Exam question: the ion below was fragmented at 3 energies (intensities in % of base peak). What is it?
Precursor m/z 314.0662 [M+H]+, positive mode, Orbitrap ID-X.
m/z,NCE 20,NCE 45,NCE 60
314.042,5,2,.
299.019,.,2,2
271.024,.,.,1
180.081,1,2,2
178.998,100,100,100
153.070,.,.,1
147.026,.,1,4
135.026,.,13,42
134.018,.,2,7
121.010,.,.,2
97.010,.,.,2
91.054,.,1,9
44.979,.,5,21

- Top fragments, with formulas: 178.998 C9H7S2+
- MolecularFormula: C17H15NOS2
- Molecular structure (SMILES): Cc1ccccc1C(=O)NC(c1ccsc1)c1cccs1
